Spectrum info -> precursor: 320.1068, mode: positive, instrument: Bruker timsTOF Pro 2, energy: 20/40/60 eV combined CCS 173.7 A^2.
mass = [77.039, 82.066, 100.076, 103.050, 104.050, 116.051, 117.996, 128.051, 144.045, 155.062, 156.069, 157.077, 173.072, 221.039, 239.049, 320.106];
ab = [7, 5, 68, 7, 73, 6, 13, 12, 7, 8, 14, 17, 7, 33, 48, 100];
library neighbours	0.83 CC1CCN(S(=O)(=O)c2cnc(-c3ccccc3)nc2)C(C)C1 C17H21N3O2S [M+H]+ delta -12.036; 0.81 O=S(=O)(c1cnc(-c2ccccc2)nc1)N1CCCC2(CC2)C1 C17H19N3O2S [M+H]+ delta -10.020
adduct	[M+H]+
formula	C15H17N3O3S
smiles	C1(CO)CCCN1S(=O)(=O)c1cnc(-c2ccccc2)nc1
